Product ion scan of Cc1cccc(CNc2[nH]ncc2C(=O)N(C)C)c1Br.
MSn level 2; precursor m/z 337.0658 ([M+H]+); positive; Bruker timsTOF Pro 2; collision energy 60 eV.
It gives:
- 77.039,19
- 78.047,39
- 94.041,5
- 95.025,21
- 102.047,5
- 103.055,67
- 104.063,88
- 122.036,52
- 130.066,13
- 157.078,8
- 170.073,3
- 182.981,100
- 183.077,2
- 184.087,5
- 210.066,4
- 212.085,4
